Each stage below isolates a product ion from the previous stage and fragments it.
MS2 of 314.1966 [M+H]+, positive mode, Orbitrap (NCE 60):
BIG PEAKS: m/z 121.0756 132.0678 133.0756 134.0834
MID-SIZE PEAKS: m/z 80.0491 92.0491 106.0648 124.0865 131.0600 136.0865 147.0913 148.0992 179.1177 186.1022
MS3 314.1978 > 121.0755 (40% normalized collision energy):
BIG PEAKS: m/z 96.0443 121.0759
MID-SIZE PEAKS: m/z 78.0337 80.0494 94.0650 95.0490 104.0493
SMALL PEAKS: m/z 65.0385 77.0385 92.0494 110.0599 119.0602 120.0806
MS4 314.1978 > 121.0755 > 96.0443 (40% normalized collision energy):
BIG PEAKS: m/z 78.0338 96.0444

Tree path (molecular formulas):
C17H24N5O+ -(C10H15N3O)-> C7H9N2+
Formula: C17H23N5O
Smiles: Cc1nc(NCc2ccnc(N3CCOC(C)C3)c2)ncc1C
